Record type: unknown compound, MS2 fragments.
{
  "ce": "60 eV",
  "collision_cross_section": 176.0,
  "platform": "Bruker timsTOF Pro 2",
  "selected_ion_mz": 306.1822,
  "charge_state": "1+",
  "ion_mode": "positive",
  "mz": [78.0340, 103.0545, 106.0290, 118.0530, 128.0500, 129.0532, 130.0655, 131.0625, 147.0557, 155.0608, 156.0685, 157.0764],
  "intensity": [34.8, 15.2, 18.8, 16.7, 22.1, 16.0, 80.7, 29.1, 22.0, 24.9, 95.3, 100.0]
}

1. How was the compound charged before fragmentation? [M+H]+
2. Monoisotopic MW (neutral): 305.1739
3. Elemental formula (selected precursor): C16H24N3O3+
4. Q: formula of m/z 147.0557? C8H7N2O+
5. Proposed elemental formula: C16H23N3O3
6. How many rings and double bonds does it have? 7
7. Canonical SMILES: CC(C)CC(NC(=O)c1cccnc1N1CCCC1)C(=O)O
